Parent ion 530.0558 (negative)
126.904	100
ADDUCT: [M-H]-
FORMULA: C21H21F3IN3O2
SMILES: O=C(c1ccc(F)c(F)c1Nc1ccc(I)cc1F)N1CC(O)(C2CCCCN2)C1
NAME: Cobimetinib
INSTRUMENT: Orbitrap ID-X
COLLISION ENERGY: NCE 60%
